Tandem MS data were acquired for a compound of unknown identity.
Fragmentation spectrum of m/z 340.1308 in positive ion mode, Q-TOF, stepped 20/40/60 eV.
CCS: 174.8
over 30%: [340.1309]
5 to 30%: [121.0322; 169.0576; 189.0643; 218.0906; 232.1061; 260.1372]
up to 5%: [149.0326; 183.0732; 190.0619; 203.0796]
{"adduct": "[M+H]+", "formula": "C13H20F3N3O2S", "smiles": "CS(=O)(=O)CCCN1CCCC(c2cc(C(F)(F)F)[nH]n2)C1"}
